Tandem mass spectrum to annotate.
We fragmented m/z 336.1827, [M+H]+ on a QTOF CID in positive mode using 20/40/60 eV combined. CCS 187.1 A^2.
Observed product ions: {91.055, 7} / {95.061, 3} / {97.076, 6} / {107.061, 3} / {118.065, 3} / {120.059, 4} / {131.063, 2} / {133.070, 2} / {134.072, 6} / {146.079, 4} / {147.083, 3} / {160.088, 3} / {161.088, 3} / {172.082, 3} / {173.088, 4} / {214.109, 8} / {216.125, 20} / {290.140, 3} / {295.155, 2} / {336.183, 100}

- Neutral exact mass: 335.1746
- Which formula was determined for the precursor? C19H22N5O+
- Fragment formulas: 216.125 C11H14N5+, 214.109 C11H12N5+, 134.072 C7H8N3+, 120.059 C8H8O+, 97.076 C5H9N2+, 95.061 C5H7N2+, 91.055 C7H7+
- Any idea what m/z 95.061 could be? C5H7N2+
- Going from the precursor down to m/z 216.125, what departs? C8H8O
- Any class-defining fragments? 91.055 = benzyl/tropylium
- Formula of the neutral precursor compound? C19H21N5O
- How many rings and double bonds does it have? 12
- Functional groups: aniline nitrogen; benzene ring; morpholine; pyrazole
- Translate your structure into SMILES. N1(c2ccc(-n3nc(C)cc3C)nn2)CCOC(c2ccccc2)C1
- Identify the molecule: 4-[6-(3,5-dimethyl-1H-pyrazol-1-yl)pyridazin-3-yl]-2-phenylmorpholine
